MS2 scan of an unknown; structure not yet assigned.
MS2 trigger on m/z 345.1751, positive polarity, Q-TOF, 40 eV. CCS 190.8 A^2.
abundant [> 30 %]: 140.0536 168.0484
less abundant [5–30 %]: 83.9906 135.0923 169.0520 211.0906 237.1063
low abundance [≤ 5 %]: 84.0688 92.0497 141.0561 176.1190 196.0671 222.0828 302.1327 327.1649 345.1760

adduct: [M+H]+
formula: C18H24N4OS
smiles: CC(C)(C)c1ncc(C(=O)N2CCN(Cc3ccccn3)CC2)s1
